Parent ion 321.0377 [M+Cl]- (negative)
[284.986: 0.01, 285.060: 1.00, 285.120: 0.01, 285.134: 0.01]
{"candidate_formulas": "C11H9F3N4O2 (+1.9 ppm), C15H17Cl2F (-2.9 ppm), C8H11ClN8O2 (-3.7 ppm); 22 CHNOPSFCl formulas within 5 ppm", "formula": "C11H9F3N4O2", "groups": "amide; benzene ring; trifluoromethyl", "smiles": "C(F)(F)(F)Oc1ccc(CNC(=O)c2cn[nH]n2)cc1", "instrument": "Orbitrap ID-X", "collision_energy": "NCE 15"}
